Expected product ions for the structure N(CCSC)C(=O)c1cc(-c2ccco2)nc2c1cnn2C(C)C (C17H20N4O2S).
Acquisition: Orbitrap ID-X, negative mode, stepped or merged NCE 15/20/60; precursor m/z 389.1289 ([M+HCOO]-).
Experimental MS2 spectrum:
ProductMz  Rel. Int.  assignment
44.9977  431
46.9956  43  CH3S-
83.0609  28
183.0431  60
226.0979  55  C13H12N3O-
343.1232  999  C17H19N4O2S-
